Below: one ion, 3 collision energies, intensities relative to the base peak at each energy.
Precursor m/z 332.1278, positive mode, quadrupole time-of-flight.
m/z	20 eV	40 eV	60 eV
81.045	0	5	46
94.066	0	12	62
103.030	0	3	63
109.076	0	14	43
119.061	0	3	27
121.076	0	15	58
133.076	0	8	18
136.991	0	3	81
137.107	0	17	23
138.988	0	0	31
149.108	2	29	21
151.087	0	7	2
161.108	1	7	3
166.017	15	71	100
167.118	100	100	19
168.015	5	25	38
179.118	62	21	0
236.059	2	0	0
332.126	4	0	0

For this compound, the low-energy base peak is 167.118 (C9H15N2O+) and the high-energy base peak is 166.017 (C7H5ClN3+).
Q: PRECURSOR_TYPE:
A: [M+H]+
Q: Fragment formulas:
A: 179.118 C10H15N2O+, 167.118 C9H15N2O+, 166.017 C7H5ClN3+, 149.108 C9H13N2+, 137.107 C8H13N2+, 136.991 C6H2ClN2+, 133.076 C8H9N2+, 121.076 C7H9N2+
Q: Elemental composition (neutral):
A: C16H18ClN5O
Q: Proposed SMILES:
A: CCn1cc(C2OCCC2CNc2ncc(C#N)cc2Cl)cn1
Q: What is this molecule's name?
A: rac-5-chloro-6-({[(2R,3S)-2-(1-ethyl-1H-pyrazol-4-yl)oxolan-3-yl]methyl}amino)pyridine-3-carbonitrile
